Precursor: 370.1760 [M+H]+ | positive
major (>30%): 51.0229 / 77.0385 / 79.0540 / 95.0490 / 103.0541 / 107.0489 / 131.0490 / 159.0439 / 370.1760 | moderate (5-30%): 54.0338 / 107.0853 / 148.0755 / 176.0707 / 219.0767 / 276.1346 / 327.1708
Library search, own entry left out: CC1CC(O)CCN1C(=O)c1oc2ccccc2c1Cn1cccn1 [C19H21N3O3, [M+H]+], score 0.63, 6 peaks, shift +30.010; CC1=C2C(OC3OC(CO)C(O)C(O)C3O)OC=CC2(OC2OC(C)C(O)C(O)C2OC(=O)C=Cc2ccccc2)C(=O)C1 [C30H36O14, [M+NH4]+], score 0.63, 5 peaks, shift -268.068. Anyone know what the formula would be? C20H23N3O4. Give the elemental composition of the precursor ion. C20H24N3O4+. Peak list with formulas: 159.0439 C10H7O2+; 131.0490 C9H7O+; 107.0489 C7H7O+. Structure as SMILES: N1C(=O)N(CCCC2(C#N)CCOCC2)C(=O)C12CCOc1ccccc12. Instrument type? Orbitrap ID-X, MSn scans merged into one pseudo-MS2. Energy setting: stepped or merged NCE 20/30/40/60.
